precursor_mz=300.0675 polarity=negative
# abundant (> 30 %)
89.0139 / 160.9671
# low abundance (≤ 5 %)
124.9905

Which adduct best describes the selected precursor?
[M-H]-
Neutral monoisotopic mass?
301.0749
Molecular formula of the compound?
C13H17Cl2N3O
What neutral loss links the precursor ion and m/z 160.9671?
C8H13NO
2D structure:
O=C(Nc1cc(Cl)nc(Cl)c1)NC1CCCCCC1
Give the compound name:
N-cycloheptyl-N'-(2,6-dichloro-4-pyridinyl)urea
Which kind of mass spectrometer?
Orbitrap ID-X
CE:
NCE 60%
